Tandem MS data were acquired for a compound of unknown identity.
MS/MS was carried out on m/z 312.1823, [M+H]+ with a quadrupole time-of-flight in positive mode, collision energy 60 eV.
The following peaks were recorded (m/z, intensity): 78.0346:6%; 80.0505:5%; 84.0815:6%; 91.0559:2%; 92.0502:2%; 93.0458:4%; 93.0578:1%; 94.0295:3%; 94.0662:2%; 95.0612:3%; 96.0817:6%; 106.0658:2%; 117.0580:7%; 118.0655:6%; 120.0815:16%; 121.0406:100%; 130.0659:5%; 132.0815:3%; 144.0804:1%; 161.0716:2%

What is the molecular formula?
C17H21N5O
2D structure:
CN1CCC(CNC(=O)Nc2cccnc2)C1c1cccnc1
